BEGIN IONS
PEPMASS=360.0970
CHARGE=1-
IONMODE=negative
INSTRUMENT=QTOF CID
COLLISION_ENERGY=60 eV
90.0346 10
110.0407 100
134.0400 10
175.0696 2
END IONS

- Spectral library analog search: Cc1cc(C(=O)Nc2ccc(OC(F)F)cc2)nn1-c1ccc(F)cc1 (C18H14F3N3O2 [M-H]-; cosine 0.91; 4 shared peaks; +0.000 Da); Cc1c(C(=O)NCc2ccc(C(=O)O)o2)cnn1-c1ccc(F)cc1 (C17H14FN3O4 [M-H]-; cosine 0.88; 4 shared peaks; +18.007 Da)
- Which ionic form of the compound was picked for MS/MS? [M-H]-
- What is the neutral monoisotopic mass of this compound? 361.1038
- Candidate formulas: C18H14F3N3O2 (+1.3 ppm), C18H20ClN3OS (+7.5 ppm), C10H24N3O7PS (-8.3 ppm), C10H15F4N5O5 (+9.3 ppm); 103 CHNOPSFCl formulas within 10 ppm
- Proposed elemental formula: C18H14F3N3O2
- Peak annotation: 110.0407 C6H5FN-, 90.0346 C6H4N-
- Which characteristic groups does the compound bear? amide, benzene ring, pyrazole, aryl fluoride
- Annotation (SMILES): c1c(C(=O)Nc2ccc(OC(F)F)cc2)nn(-c2cccc(F)c2)c1C
